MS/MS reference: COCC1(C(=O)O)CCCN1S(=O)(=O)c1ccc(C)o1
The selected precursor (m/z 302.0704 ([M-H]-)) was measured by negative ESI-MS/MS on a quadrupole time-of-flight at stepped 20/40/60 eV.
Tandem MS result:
+++ (> 30 %): m/z 81.034 [C5H5O-]; 144.997 [C5H5O3S-]; 146.028 [C5H8NO2S-]
++ (5–30 %): m/z 63.962 [O2S-]; 64.970 [HO2S-]; 80.027 [C5H4O-]; 162.091; 226.054 [C10H12NO3S-]; 302.070 [C12H16NO6S-]
+ (≤ 5 %): m/z 82.066 [C5H8N-]
CCS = 163.6
